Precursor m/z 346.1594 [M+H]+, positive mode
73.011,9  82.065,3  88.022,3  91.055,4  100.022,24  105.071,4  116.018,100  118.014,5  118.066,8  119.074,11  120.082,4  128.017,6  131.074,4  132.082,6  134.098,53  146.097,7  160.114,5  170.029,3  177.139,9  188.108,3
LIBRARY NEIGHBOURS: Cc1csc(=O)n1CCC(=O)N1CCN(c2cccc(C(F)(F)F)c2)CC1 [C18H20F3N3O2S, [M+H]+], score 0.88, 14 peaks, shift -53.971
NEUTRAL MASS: 345.1511
FORMULA: C18H23N3O2S
SMILES: Cc1cccc(N2CCN(C(=O)CCn3c(C)csc3=O)CC2)c1
NAME: 4-methyl-3-{3-[4-(3-methylphenyl)piperazin-1-yl]-3-oxopropyl}-2,3-dihydro-1,3-thiazol-2-one
INSTRUMENT: Bruker timsTOF Pro 2
COLLISION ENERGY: 60 eV
CCS: 176.4
